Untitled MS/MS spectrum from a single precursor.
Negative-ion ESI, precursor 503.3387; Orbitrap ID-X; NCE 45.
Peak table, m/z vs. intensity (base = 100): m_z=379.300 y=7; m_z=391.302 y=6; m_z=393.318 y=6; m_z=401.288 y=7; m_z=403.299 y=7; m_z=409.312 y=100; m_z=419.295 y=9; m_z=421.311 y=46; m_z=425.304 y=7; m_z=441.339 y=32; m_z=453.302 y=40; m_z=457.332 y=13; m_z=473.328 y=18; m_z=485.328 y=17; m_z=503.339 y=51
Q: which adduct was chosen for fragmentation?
[M-H]-
What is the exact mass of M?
504.3451
Write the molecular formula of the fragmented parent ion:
C30H47O6-
Annotate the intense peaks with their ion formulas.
453.302 C29H41O4-; 421.311 C29H41O2-; 409.312 C28H41O2-
The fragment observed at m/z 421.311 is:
C29H41O2-
Loss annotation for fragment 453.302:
CH6O2
Formula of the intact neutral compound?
C30H48O6
Number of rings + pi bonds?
7
Based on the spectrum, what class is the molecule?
Lipids and lipid-like molecules > Prenol lipids > Triterpenoids
To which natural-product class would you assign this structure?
Terpenoids > Triterpenoids > Oleanane triterpenoids
Groups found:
carboxylic acid, alcohol
Give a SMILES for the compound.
CC1(C)CCC2(C(=O)O)CCC3(C)C(=CCC4C5(C)CC(O)C(O)C(C)(CO)C5CCC43C)C2C1O
Name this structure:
arjungenin
